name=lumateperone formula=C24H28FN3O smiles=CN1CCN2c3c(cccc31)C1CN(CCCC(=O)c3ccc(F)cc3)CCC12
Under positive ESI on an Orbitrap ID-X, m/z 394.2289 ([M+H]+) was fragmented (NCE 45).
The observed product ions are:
> 30 %: 165.071 [C10H10FO+],123.024 [C7H4FO+]. 5–30 %: 201.126 [C12H15N3+]. ≤ 5 %: 187.123 [C12H15N2+],185.107 [C12H13N2+],213.138 [C14H17N2+],201.141.
